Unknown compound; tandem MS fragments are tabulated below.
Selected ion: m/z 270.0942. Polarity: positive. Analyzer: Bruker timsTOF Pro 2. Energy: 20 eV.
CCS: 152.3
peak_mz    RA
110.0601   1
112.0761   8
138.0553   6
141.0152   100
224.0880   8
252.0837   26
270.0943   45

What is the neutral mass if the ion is [M+H]+? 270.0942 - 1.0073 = 269.0869 Da.
10 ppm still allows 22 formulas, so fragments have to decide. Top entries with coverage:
C8H11N7O4 -1.2 ppm, 100%
C13H13F2NO3 +2.1 ppm, 100%
C16H12FNO2 +6.4 ppm, 100%
C9H20NO4PS +6.9 ppm, 96%
C8H16FN3O4S +8.8 ppm, 96%
Tied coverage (C13H13F2NO3 / C8H11N7O4). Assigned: C13H13F2NO3 | +2.1 ppm | RDBE 7
Fragment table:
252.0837 C13H12F2NO2+, loss of water (H2O)
224.0880 C12H12F2NO+, loss of formic acid (or H2O + CO) (CH2O2)
141.0152 C7H3F2O+, loss of C6H11NO2
138.0553 C7H8NO2+, loss of C6H6F2O
112.0761 C6H10NO+, loss of C7H4F2O2
Q: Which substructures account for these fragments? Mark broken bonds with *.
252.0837 *C(=O)C1CCN(C(=O)c2c(F)cccc2F)C1C
224.0880 *C1CCN(C(=O)c2c(F)cccc2F)C1C
141.0152 *C(=O)c1c(F)cccc1F
138.0553 *C(=O)C1CCN(C(*)=O)C1C
The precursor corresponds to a C13H13F2NO3 species with structure CC1C(C(=O)O)CCN1C(=O)c1c(F)cccc1F.
